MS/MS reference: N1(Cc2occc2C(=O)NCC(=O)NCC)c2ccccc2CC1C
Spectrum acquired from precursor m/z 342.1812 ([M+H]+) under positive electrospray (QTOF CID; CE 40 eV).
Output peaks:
moderate [5–30 %]:
86.060 [C4H8NO+] 199.064 [C12H9NO2+] 223.083
intense [> 30 %]:
109.029 [C6H5O2+] 118.066 [C8H8N+] 136.040 [C7H6NO2+] 152.071 [C8H10NO2+] 240.102 [C15H14NO2+]
Collision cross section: 184.1
